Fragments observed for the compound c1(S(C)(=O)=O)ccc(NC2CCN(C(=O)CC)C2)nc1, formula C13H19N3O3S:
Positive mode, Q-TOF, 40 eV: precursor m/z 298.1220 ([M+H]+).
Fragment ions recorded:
'118.053','19' <C7H6N2+>;'146.085','14' <C9H10N2+>;'173.039','9' <C6H9N2O2S+>;'197.039','100' <C8H9N2O2S+>;'213.070','11' <C9H13N2O2S+>;'214.066','7' <C8H12N3O2S+>;'225.070','56' <C10H13N2O2S+>;'242.097','38' <C10H16N3O2S+>
